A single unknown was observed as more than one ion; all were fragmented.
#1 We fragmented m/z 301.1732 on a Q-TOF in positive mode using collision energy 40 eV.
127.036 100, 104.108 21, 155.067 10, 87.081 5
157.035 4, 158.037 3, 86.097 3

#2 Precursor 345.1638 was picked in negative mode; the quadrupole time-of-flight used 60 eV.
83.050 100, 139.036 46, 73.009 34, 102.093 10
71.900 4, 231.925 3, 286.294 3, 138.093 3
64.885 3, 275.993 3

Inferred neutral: 300.1659 from 301.1732 as [M+H]+, 300.1656 from 345.1638 as [M+HCOO]-
1. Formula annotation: C15H22F2N2O2
2. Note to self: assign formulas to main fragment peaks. from the [M+HCOO]- precursor, 139.036 C8H5F2-; 102.093 C5H12NO-; 83.050 C5H7O-; 73.009 C6H-
3. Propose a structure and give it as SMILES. CC(CNC(=O)NC(C)C(C)CO)c1ccc(F)c(F)c1
